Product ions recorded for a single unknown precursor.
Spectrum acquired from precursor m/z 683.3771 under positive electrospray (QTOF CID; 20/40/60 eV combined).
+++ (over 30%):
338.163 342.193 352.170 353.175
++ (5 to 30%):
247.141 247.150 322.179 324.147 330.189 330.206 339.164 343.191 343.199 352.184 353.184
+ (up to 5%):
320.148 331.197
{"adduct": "[2M+H]+", "formula": "C18H23N5O2", "smiles": "Cc1ccccc1CC(=O)N1Cc2nnc(C)n2CC1C(=O)N(C)C"}
